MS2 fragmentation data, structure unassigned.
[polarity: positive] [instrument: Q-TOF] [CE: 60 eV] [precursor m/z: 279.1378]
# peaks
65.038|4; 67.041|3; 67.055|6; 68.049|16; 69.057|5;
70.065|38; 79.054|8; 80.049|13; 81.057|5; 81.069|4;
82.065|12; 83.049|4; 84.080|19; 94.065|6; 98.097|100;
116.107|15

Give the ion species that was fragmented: [M+H]+
What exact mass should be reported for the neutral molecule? 278.1300
Determine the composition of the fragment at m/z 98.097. C6H12N+
Which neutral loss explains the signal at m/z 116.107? C5H9NO3S
What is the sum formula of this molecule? C11H22N2O4S
How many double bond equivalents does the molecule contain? 2
Which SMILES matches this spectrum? CC1CN(S(=O)(=O)NCC2CCCO2)CC(C)O1
